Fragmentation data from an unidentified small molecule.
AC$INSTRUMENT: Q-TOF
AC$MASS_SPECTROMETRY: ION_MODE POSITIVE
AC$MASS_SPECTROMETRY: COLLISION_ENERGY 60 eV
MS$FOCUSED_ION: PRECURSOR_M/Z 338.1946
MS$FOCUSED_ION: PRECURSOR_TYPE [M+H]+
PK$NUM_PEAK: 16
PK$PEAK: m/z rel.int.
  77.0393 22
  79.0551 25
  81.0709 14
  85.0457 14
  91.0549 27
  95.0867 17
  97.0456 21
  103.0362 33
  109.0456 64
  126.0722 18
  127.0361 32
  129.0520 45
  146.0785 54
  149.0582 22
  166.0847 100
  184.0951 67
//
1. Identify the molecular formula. C16H26F3NO3
2. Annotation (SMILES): O=C(CCCC1CCOCC1)N1CCCC(O)(C(F)(F)F)CC1
